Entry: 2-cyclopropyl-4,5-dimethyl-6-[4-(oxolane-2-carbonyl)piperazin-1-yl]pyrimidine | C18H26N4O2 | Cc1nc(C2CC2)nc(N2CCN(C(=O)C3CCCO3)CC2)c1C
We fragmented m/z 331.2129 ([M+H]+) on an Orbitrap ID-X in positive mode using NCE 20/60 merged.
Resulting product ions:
70.0648 4 C4H8N+
71.0489 21 C4H7O+
98.0597 18 C5H8NO+
164.1180 3 C9H14N3+
165.1020 4 C9H13N2O+
168.1018 6 C9H14NO2+
190.1336 26 C11H16N3+
233.1760 12 C13H21N4+
331.2127 100 C18H27N4O2+
